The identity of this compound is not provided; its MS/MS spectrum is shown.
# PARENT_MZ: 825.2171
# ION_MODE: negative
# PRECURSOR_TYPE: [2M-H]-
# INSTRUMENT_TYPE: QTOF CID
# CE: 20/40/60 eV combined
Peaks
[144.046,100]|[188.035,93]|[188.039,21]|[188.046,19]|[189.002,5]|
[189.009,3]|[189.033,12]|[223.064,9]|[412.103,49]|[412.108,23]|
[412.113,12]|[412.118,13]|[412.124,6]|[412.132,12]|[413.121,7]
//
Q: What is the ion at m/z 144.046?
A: C9H6NO-
Q: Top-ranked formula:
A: C21H20ClN3O4
Q: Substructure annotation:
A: amide, lactam, benzene ring, piperazine, aryl chloride
Q: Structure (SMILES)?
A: O=C1Nc2ccccc2OC1CC(=O)N1CCN(C(=O)c2cccc(Cl)c2)CC1
